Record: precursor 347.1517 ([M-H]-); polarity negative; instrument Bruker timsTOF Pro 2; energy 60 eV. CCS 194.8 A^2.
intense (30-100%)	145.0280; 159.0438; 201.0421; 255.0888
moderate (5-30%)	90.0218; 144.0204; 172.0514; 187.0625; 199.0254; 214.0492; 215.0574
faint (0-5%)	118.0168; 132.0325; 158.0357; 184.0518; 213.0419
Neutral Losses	C7H8 (toluene) to 255.0888
Formula	C20H20N4O2
Smiles	O=C(c1cc2c(=O)[nH]cnc2cn1)N1CCC(Cc2ccccc2)CC1
